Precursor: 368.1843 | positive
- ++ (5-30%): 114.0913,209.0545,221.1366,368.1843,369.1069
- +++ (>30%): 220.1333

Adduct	[M]+
Formula	C20H24N4O3
Fragments	220.1333 C13H18NO2+, 114.0913 C6H12NO+
Groups	amide, aniline nitrogen, benzene ring, imidazole
Smiles	CC(C)(C)NC(=O)COc1ccc(CNc2ccc3[nH]c(=O)[nH]c3c2)cc1
Name	N-(tert-butyl)-2-(4-{[(2-oxo-2,3-dihydro-1H-benzimidazol-5-yl)amino]methyl}phenoxy)acetamide
Instrument	Orbitrap ID-X
Collision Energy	NCE 20%
